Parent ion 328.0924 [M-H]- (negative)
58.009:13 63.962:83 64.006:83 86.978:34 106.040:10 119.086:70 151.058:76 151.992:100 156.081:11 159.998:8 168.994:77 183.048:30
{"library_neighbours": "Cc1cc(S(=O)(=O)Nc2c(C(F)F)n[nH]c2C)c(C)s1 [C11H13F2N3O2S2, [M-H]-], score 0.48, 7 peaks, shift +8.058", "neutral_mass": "329.1010", "formula": "C14H17F2N3O2S", "precursor_ion": "C14H16F2N3O2S-", "fragments": "183.048 C9H11O2S-; 119.086 C9H11-; 63.962 O2S-", "rdbe": "7", "groups": "sulfonamide, benzene ring, pyrazole", "smiles": "Cc1cc(C)c(S(=O)(=O)Nc2c(C(F)F)n[nH]c2C)c(C)c1", "instrument": "Orbitrap ID-X", "collision_energy": "NCE 60%"}
